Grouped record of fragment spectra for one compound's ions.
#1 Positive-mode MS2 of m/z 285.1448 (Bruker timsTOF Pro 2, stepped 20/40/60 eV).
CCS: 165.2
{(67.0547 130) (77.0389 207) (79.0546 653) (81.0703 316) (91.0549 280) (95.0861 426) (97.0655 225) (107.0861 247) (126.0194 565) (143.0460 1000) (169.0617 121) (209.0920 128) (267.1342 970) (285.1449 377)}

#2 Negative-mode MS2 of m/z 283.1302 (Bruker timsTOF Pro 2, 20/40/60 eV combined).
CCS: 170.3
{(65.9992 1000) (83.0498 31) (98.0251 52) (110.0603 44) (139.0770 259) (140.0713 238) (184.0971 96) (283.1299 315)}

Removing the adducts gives 284.1375 from 285.1448 as [M+H]+, 284.1375 from 283.1302 as [M-H]-.
Question: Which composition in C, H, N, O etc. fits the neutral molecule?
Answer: C13H20N2O5
Question: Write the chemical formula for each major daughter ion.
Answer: from the [M+H]+ precursor, 267.1342 C13H19N2O4+; 143.0460 C5H7N2O3+; 126.0194 C5H4NO3+; 95.0861 C7H11+; 79.0546 C6H7+
Question: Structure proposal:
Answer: COc1cc(C(=O)NC(CCO)C2CCOCC2)on1
